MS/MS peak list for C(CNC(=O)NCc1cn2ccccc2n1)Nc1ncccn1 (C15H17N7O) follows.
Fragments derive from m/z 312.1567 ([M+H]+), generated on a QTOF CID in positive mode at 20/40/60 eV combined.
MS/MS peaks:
intense (over 30%): 131.0607 [C8H7N2+],174.0667 [C9H8N3O+]
moderate (5 to 30%): 105.0449 [C6H5N2+],122.0717 [C6H8N3+],139.0981 [C6H11N4+],148.0877 [C8H10N3+],165.0777 [C7H9N4O+]
faint (up to 5%): 78.0337,80.0495,95.0604,312.1573 [C15H18N7O+]
CCS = 171.9
